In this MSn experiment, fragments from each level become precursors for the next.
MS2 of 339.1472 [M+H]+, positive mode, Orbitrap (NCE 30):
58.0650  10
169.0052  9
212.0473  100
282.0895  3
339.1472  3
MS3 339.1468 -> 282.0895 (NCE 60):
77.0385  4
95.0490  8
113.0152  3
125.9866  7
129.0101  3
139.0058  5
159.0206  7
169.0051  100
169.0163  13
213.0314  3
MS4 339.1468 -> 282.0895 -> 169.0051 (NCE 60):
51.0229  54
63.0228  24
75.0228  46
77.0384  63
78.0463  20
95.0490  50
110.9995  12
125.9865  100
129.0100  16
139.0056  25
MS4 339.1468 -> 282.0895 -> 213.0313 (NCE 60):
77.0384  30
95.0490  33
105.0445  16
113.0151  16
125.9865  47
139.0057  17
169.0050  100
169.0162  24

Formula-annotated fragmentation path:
C17H24ClN2O3+ -(C3H7N)-> C14H17ClNO3+ -(C6H11NO)-> C8H6ClO2+
C17H24ClN2O3+ -(C3H7N)-> C14H17ClNO3+ -(C4H7N)-> C10H10ClO3+
1. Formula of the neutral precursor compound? C17H23ClN2O3
2. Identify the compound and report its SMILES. c1c(C(=O)N2CCOC23CCN(CC)CC3)ccc(OC)c1Cl
